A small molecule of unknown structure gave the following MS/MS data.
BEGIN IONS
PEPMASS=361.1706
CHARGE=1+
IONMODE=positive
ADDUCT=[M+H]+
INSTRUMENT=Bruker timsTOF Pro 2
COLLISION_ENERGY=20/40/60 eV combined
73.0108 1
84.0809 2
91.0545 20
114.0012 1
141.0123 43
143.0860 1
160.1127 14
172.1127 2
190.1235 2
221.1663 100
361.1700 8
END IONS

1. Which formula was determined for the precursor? C18H25N4O2S+
2. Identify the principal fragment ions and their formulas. 221.1663 C13H21N2O+, 141.0123 C5H5N2OS+, 91.0545 C7H7+
3. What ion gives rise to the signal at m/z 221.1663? C13H21N2O+
4. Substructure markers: 91.0545 = benzyl/tropylium
5. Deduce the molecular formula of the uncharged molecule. C18H24N4O2S
6. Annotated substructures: alcohol; tertiary amine; urea; benzene ring; pyrrolidine; thiazole
7. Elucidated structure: Cc1cnc(NC(=O)N(C)CC2(O)CCN(Cc3ccccc3)C2)s1
